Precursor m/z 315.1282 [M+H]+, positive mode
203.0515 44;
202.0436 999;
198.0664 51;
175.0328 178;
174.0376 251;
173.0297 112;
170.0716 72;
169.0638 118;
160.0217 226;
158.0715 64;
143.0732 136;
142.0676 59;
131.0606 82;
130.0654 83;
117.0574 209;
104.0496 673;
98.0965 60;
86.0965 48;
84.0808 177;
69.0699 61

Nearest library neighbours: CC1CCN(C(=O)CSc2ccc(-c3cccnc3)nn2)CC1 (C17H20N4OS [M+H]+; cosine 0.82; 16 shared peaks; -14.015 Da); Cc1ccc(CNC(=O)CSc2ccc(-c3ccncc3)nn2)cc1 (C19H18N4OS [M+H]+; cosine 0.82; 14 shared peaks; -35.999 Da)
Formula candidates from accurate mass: C11H22O10 (-1.2 ppm), C16H24ClO2P (+2.2 ppm), C16H18N4OS (+2.5 ppm), C14H23N2O2PS (-2.7 ppm); 22 CHNOPSFCl formulas within 5 ppm
Predicted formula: C16H18N4OS
Assigned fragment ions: 202.0436 C10H8N3S+; 158.0715 C9H8N3+; 98.0965 C6H12N+; 86.0965 C5H12N+; 84.0808 C5H10N+; 69.0699 C5H9+
IHD? 10
What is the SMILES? O=C(CSc1ccc(-c2ccncc2)nn1)N1CCCCC1
Which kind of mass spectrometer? Orbitrap ID-X
CE: 60% (normalized)
